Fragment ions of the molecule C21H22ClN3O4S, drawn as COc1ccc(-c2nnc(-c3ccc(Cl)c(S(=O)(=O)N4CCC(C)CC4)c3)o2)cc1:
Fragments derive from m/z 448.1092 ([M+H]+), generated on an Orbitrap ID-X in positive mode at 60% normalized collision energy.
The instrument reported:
56.0492 = 3 <C3H6N+>
84.0803 = 3 <C5H10N+>
95.0487 = 5 <C6H7O+>
98.0960 = 16 <C6H12N+>
125.0595 = 3
135.0436 = 100
209.0831 = 10
241.0728 = 3
243.0445 = 8
244.0526 = 4
252.0889 = 4
275.0351 = 3
286.0508 = 6
